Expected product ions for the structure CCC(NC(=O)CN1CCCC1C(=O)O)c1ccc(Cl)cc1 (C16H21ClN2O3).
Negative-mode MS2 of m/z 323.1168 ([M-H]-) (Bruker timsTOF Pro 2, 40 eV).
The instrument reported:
>30%:
126.056 [C6H8NO2-] / 251.095 [C13H16ClN2O-] / 279.128 [C15H20ClN2O-]
5-30%:
110.061 [C6H8NO-] / 111.000 [C6H4Cl-] / 112.040 [C5H6NO2-] / 114.055 [C5H8NO2-] / 153.048 [C9H10Cl-] / 164.999 [C8H4ClNO-] / 167.119 [C9H15N2O-] / 194.038 [C10H9ClNO-] / 250.086 / 323.115 [C16H20ClN2O3-]
<5%:
127.087 [C6H11N2O-] / 182.038 [C9H9ClNO-] / 193.031
Ion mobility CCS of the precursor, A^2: 178.7
